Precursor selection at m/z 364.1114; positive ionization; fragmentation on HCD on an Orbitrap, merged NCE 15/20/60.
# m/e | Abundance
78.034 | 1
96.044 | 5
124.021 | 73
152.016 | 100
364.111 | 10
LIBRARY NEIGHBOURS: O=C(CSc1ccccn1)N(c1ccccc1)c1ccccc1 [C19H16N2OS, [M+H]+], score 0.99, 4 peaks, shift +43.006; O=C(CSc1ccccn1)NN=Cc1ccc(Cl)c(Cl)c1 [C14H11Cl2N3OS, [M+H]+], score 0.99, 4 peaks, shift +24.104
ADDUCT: [M+H]+
NEUTRAL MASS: 363.1041
FORMULA: C20H17N3O2S
FRAGMENTS: 152.016 C7H6NOS+, 124.021 C6H6NS+
GROUPS: amide; thioether; benzene ring; pyridine
SMILES: c1(C=NNC(=O)CSc2ccccn2)cccc(Oc2ccccc2)c1
